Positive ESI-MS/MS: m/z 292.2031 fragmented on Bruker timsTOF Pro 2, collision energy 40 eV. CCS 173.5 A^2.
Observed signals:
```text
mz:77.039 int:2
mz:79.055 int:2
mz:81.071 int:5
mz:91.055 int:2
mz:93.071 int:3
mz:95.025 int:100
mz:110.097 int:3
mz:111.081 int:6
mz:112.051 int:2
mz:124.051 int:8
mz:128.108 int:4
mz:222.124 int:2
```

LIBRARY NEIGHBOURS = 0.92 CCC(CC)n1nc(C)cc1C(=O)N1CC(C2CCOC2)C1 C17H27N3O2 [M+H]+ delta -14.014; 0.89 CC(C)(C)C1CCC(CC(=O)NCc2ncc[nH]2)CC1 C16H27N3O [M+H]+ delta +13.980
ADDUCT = [M+H]+
FORMULA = C16H25N3O2
FRAGMENTS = 128.108 C7H14NO+, 124.051 C5H6N3O+, 111.081 C7H11O+, 110.097 C7H12N+, 95.025 C4H3N2O+, 81.071 C6H9+
SMILES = CCC(CC)n1nccc1C(=O)N1CC2(CCOCC2)C1
